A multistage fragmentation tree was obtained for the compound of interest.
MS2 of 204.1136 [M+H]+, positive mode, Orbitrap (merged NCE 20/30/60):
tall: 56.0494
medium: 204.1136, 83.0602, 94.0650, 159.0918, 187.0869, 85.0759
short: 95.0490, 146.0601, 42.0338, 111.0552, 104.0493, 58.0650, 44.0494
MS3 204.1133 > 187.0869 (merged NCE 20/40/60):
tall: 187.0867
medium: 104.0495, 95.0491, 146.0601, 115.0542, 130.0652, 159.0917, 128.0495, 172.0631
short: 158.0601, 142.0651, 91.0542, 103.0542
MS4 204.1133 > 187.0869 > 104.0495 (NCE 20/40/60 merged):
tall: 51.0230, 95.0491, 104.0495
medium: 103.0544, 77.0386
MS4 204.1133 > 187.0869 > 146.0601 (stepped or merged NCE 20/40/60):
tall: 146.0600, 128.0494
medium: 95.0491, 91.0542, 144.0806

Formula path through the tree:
C11H14N3O+ -(H3N)-> C11H11N2O+ -(C2H3N)-> C9H8NO+
Question: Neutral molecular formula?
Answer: C11H13N3O
Question: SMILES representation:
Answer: Cc1c(N)c(=O)n(-c2ccccc2)n1C
Question: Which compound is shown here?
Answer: 4-Aminoantipyrine
